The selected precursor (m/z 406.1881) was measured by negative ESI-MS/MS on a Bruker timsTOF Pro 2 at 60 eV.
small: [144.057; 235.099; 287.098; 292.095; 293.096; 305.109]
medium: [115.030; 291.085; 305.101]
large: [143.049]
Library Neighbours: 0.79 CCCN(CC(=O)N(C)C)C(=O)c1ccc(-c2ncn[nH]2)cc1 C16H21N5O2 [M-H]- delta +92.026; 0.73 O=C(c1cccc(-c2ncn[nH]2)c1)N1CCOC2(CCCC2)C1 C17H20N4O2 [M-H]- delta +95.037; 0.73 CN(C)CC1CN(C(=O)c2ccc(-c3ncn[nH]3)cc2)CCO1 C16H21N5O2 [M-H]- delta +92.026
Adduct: [M-H]-
Formula: C22H25N5O3
Rdbe: 13
Groups: amide; tertiary amine; benzene ring; morpholine
Smiles: n1cnc(-c2ccc(C(=O)NCc3cccc(OCCN4CCOCC4)c3)cc2)[nH]1
